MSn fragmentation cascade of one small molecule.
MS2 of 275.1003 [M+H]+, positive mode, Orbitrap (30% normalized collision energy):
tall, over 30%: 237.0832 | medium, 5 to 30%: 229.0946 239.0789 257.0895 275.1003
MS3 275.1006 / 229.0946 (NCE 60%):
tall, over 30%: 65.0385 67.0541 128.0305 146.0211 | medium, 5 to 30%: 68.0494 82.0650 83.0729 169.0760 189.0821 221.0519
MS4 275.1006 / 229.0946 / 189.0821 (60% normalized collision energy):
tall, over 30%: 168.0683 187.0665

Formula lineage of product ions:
C12H14F3N2O2+, minus CH2O2 gives C11H12F3N2+, minus F2H2 gives C11H10FN2+
{"formula": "C12H13F3N2O2", "smiles": "CC1CN(c2ncccc2C(F)(F)F)CC1C(=O)O"}
